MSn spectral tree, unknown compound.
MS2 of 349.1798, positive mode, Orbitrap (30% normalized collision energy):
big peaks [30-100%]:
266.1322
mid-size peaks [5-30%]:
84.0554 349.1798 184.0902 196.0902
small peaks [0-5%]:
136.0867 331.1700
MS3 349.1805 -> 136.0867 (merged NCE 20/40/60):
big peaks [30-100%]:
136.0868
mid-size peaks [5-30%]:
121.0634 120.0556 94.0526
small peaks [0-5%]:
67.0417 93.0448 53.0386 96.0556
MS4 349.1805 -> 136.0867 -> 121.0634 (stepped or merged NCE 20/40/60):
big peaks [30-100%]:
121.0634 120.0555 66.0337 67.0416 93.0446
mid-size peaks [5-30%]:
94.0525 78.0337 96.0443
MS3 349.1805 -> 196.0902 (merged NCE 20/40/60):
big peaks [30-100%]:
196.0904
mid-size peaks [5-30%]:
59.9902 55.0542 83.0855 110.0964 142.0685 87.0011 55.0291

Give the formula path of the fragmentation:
C16H25N6OS+ -(C9H15N3OS)-> C7H10N3+ -(CH3)-> C6H7N3+
C16H25N6OS+ -(C7H11N3O)-> C9H14N3S+
adduct: [M+H]+
formula: C16H24N6OS
smiles: Cn1ncnc1C1(O)CCN(c2nc(C3CCCCC3)ns2)CC1
